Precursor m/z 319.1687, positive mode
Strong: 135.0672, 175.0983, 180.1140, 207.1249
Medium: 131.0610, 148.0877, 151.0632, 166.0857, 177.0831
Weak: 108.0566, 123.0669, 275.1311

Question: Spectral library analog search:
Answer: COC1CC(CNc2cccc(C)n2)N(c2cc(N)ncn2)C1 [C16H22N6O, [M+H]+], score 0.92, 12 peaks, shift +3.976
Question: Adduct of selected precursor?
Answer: [M+H]+
Question: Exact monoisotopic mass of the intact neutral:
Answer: 318.1604
Question: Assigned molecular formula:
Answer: C15H19FN6O
Question: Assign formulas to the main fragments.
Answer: 207.1249 C10H15N4O+, 180.1140 C9H14N3O+, 175.0983 C9H11N4+
Question: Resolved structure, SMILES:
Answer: C1(OC)CC(CNc2ncccc2F)N(c2cc(N)ncn2)C1
Question: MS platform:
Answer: Bruker timsTOF Pro 2
Question: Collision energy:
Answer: 40 eV
Question: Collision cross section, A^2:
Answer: 168.8
